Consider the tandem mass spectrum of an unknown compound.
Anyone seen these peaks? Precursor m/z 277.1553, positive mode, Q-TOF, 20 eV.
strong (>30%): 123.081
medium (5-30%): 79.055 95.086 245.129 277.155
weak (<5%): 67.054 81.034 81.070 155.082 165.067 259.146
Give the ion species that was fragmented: [M+H]+
Neutral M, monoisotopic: 276.1474
State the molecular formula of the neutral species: C15H20N2O3
Please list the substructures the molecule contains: ester, amide, methoxy
Chemical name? methyl 3-{bicyclo[4.1.0]heptane-7-amido}-5-methyl-1H-pyrrole-2-carboxylate
Annotation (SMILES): COC(=O)c1[nH]c(C)cc1NC(=O)C1C2CCCCC21
